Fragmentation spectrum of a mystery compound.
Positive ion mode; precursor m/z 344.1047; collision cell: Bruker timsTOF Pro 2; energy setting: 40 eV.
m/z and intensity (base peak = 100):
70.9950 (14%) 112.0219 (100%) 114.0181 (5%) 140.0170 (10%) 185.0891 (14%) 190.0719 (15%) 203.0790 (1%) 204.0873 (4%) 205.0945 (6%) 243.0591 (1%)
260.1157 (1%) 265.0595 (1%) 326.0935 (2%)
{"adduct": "[M+H]+", "neutral_mass": "343.0966", "precursor_ion": "C15H17F3N3OS+", "fragments": "205.0945 C9H12F3N2+, 140.0170 C6H6NOS+, 112.0219 C5H6NS+", "formula": "C15H16F3N3OS", "rdbe": "8", "groups": "amide, aniline nitrogen, benzene ring, thiazole, trifluoromethyl", "smiles": "Cc1nc(CC(=O)Nc2ccc(N(C)C)cc2C(F)(F)F)cs1"}
